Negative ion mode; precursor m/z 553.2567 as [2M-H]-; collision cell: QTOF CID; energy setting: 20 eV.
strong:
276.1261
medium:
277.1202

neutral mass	277.1314
formula	C15H19NO4
